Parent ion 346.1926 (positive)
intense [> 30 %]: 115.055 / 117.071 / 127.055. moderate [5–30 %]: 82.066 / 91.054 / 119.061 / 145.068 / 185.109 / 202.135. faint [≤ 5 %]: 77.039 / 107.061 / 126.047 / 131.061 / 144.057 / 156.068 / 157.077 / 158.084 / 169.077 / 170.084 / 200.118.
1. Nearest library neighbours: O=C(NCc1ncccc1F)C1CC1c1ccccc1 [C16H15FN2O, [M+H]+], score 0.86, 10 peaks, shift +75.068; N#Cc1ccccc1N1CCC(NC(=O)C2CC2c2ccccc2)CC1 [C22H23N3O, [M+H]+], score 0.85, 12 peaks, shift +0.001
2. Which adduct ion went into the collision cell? [M+H]+
3. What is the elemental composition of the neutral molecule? C22H23N3O
4. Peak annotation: 185.109 C12H13N2+, 127.055 C10H7+, 117.071 C9H9+, 115.055 C9H7+, 91.054 C7H7+
5. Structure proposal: O=C(C1CC1c1ccccc1)N1CCC(c2nc3ccccc3[nH]2)CC1
6. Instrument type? Bruker timsTOF Pro 2
7. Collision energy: 60 eV
8. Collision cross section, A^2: 183.1
